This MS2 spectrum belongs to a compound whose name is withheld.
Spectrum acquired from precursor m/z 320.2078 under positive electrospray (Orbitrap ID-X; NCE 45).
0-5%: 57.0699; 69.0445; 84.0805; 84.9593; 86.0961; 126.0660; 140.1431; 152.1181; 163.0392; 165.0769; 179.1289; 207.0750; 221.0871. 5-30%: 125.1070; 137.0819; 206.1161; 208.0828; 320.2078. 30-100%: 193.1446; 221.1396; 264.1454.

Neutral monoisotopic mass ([M+H]+): 320.2078 - 1.0073 = 319.2005 Da
Candidate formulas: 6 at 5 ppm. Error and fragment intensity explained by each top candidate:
C16H33NOS2 +0.5 ppm, 63%
C16H25N5O2 -0.9 ppm, 99%
C11H26ClN9 +1.7 ppm, 67%
C15H29NO6 +3.2 ppm, 3%
C13H26FN5O3 -4.5 ppm, 6%
Highest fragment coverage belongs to C16H25N5O2, which deviates by -0.9 ppm and has RDBE 7.
Consistent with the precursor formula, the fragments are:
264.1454 C12H18N5O2+, loss of butene (C4H8)
221.1396 C11H17N4O+, loss of C5H9NO
208.0828 C8H10N5O2+, loss of C8H16
206.1161 C10H14N4O+, loss of C6H12NO
193.1446 C10H17N4+, loss of C6H9NO2
Interpreted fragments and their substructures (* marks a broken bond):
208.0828 *N1CCn2c1nc1c2c(=O)n(*)c(=O)n1C
Answer: C16H25N5O2, CC(C)CN1CCn2c1nc1c2c(=O)n(CC(C)C)c(=O)n1C
